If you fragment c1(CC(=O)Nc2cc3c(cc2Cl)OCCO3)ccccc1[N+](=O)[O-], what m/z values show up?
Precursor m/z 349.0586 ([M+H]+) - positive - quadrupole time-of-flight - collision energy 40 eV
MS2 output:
>30% | 78.0467 128.9980 136.0400 185.0245
5-30% | 65.0391 92.0497 94.0290 151.0635 184.0166
<5% | 105.0330 108.0452 150.0541 170.0008
Collision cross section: 175.8
